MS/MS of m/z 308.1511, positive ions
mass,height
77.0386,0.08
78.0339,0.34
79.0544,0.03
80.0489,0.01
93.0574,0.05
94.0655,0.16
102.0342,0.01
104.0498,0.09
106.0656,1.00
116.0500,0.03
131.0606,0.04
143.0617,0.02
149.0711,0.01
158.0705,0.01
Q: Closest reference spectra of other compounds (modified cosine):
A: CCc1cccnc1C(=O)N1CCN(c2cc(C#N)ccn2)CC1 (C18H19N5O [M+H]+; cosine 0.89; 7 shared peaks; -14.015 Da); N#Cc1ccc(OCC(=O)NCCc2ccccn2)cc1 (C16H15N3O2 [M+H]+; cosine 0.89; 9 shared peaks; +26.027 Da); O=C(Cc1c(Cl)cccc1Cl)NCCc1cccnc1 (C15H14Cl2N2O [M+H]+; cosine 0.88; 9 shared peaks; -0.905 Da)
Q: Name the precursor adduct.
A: [M+H]+
Q: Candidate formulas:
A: C17H17N5O (+1.7 ppm), C14H23F2NO2S (+6.7 ppm), C12H23FN3O3P (-7.4 ppm); 24 CHNOPSFCl formulas within 10 ppm
Q: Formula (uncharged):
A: C17H17N5O
Q: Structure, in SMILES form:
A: c1(-n2cc(NC(=O)NCCc3ccccn3)cn2)ccccc1
Q: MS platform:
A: Bruker timsTOF Pro 2
Q: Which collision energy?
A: 60 eV
Q: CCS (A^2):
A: 179.2
